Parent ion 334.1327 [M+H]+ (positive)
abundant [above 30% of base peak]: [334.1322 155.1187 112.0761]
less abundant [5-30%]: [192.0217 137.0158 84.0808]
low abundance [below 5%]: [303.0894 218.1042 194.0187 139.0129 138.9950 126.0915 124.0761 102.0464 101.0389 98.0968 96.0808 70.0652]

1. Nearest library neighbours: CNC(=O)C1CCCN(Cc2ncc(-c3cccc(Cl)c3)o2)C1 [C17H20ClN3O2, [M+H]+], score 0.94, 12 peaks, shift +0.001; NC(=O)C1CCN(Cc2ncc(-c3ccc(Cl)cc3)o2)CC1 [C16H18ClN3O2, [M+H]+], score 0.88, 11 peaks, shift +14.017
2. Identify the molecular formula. C17H20ClN3O2
3. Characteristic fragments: 84.0808 = tetrahydropyridinium (piperidine type)
4. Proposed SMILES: CNC(=O)C1CCCN(Cc2ncc(-c3ccccc3Cl)o2)C1
5. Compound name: 1-{[5-(2-chlorophenyl)-1,3-oxazol-2-yl]methyl}-N-methylpiperidine-3-carboxamide
6. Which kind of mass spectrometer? Bruker timsTOF Pro 2
7. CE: stepped 20/40/60 eV
8. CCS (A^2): 179.7
